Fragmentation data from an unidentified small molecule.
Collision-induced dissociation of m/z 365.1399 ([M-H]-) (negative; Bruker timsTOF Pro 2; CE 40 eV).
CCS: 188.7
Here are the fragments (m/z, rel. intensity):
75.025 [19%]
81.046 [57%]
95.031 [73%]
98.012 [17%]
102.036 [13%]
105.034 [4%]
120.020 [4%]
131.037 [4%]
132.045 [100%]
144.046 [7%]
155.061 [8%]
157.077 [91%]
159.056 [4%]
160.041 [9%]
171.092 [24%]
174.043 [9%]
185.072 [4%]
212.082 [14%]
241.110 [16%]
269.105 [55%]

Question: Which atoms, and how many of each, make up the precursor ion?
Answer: C20H18FN4O2-
Question: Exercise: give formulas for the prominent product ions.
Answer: 157.077 C10H9N2-, 132.045 C8H6NO-, 95.031 C6H4F-
Question: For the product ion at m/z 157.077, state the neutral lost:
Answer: C10H9FN2O2
Question: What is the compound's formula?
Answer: C20H19FN4O2
Question: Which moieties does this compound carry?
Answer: amide; benzene ring; imidazole; aryl fluoride
Question: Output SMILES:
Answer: Cc1nccn1-c1ccccc1CNC(=O)CNC(=O)c1ccccc1F
